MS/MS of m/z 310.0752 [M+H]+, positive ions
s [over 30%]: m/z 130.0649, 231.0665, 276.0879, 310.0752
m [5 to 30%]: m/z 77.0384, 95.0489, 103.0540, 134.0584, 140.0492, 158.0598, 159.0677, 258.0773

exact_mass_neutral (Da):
309.0684
Formula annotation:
C15H11N5OS
What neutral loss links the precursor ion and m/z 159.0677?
C5H3N4S
Are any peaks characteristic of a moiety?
77.0384 = phenyl
SMILES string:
Oc1cc(CSc2ncnc3nc[nH]c23)c2ccccc2n1
Instrument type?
Orbitrap ID-X, MSn scans merged into one pseudo-MS2
CE:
NCE 20/40/45/60 merged
